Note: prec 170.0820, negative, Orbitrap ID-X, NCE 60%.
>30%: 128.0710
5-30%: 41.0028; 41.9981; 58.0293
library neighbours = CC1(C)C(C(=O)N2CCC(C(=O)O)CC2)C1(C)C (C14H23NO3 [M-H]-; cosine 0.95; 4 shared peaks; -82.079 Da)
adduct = [M-H]-
neutral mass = 171.0895
formula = C8H13NO3
diagnostic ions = 41.9981 = cyanate
rdbe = 3
groups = carboxylic acid, amide
smiles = CC(=O)NC1(C(=O)O)CCCC1
name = 1-acetamidocyclopentane-1-carboxylic acid
